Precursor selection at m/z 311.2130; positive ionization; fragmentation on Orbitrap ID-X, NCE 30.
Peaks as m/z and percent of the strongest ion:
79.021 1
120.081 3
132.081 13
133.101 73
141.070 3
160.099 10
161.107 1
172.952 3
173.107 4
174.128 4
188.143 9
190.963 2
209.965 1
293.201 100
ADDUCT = [M+H]+
FORMULA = C20H26N2O
SMILES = Cc1ccc(C(O)CN2CCN(c3ccccc3)CC2)c(C)c1
NAME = 1-(2,4-DIMETHYLPHENYL)-2-(4-PHENYLPIPERAZIN-1-YL)ETHAN-1-OL
